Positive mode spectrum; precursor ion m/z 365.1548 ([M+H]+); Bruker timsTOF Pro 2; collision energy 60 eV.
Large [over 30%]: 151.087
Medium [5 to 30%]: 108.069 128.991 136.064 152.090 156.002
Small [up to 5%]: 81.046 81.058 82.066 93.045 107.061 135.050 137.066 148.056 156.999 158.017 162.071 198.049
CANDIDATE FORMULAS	C21H23F3S (+0.7 ppm), C18H22ClFN4O (+2.5 ppm), C26H20O2 (+3.3 ppm); 92 CHNOPSFCl formulas within 10 ppm
FORMULA	C18H22ClFN4O
PRECURSOR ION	C18H23ClFN4O+
FRAGMENTS	156.002 C7H4ClFN+; 151.087 C8H11N2O+; 108.069 C6H8N2+
SMILES	c1(F)cc(N2CCC(NC(=O)c3cc(C(C)C)n(C)n3)C2)ccc1Cl
